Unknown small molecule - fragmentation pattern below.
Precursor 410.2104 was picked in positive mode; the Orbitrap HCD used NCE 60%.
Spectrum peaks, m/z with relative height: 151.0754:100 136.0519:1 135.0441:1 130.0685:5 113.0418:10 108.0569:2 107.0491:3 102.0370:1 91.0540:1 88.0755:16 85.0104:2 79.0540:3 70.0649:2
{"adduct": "[M+H]+", "neutral_mass": "409.2035", "precursor_ion": "C20H32N3O4S+", "formula": "C20H31N3O4S", "rdbe": "7", "groups": "methoxy, tertiary amine, urea, thioether, benzene ring, morpholine", "smiles": "COc1ccc(CNC(=O)NCC2(N3CCOCC3)CCSCC2)cc1OC"}
